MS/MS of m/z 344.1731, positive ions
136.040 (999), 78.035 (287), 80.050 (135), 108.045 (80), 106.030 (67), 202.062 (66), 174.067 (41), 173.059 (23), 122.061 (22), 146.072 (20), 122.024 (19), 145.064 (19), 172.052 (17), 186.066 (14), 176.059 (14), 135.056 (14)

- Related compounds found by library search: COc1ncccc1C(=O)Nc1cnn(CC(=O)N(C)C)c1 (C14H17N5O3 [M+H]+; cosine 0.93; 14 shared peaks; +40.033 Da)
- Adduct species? [M+H]+
- Candidate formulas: C12H24F3N5OS (+1.3 ppm), C15H18FN9 (-3.2 ppm), C17H21N5O3 (+4.0 ppm), C16H25NO7 (+7.9 ppm); 42 CHNOPSFCl formulas within 10 ppm
- Based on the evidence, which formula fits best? C17H21N5O3
- Anyone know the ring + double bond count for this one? 10
- Give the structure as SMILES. COc1ncccc1C(=O)Nc1cnn(CC(=O)NC2CCCC2)c1
- Instrument: Bruker timsTOF Pro 2
- Energy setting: 60 eV
